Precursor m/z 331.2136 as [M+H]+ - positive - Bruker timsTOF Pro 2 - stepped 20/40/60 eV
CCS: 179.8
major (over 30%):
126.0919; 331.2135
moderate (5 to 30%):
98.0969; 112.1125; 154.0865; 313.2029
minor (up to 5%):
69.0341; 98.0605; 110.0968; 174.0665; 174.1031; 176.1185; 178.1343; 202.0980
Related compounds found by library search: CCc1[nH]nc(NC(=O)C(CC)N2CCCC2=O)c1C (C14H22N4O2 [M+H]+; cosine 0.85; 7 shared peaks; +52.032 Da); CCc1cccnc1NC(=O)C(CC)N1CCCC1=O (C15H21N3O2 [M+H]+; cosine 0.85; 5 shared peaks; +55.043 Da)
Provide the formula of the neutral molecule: C18H26N4O2
Formula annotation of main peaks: 313.2029 C18H25N4O+, 154.0865 C8H12NO2+, 126.0919 C7H12NO+, 112.1125 C7H14N+, 98.0969 C6H12N+, 69.0341 C4H5O+
What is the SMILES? CCC(C(=O)Nc1cccnc1N1CCCCC1)N1CCCC1=O
